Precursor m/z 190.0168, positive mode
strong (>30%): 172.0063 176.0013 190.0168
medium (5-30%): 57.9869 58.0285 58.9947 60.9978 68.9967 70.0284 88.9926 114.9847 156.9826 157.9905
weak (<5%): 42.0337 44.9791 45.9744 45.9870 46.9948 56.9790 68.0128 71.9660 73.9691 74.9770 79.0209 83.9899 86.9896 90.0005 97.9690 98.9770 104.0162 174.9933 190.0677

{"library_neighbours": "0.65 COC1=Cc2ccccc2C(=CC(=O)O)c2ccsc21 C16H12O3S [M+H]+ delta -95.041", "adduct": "[M+H]+", "formula": "C6H7NO4S", "rdbe": "4", "groups": "carboxylic acid, methoxy", "smiles": "c1(OC)snc(OC)c1C(=O)O", "instrument": "Orbitrap ID-X", "collision_energy": "stepped or merged NCE 20/30/60"}
